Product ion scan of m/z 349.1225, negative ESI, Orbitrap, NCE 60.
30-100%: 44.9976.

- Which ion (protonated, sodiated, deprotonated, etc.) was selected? [M+HCOO]-
- From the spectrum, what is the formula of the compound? C16H20N2O2S
- Number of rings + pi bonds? 8
- Functional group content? alcohol; urea; benzene ring; thiophene
- Translate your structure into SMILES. c1ccccc1CCNC(=O)NCCC(O)c1ccsc1
